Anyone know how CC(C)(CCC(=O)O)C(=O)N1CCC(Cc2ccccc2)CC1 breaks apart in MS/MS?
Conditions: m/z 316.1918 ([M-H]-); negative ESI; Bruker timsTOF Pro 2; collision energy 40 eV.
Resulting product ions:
strong (>30%): 87.046 97.066 [C6H9O-]
medium (5-30%): 117.070 [C9H9-] 141.055 [C7H9O3-]
weak (<5%): 91.056 [C7H7-] 145.101 [C11H13-] 316.192 [C19H26NO3-]
CCS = 187.5
